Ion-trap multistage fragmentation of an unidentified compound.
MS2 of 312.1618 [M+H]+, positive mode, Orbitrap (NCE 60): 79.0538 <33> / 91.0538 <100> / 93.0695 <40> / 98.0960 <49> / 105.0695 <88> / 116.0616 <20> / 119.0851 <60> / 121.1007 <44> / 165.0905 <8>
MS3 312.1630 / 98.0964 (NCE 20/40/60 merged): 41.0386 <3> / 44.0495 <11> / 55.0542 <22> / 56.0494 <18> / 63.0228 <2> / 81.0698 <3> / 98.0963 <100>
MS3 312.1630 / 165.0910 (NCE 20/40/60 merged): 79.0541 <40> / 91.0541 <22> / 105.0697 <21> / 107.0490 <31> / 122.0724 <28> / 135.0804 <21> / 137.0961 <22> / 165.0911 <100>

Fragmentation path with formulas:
C16H26NO3S+, minus C10H14O3S gives C6H12N+
1. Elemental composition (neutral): C16H25NO3S
2. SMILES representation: COc1c(C)cc(S(=O)(=O)N2CCCCCC2)c(C)c1C
